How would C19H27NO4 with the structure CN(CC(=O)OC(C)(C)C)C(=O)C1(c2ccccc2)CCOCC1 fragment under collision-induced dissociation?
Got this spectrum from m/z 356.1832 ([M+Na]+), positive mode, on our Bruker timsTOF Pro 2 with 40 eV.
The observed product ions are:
- 229.0842[100%]
- 300.1214[33%]
- 161.0967[21%]
- 117.0712[5%]
- 127.0545[2%]
Collision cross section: 262.3
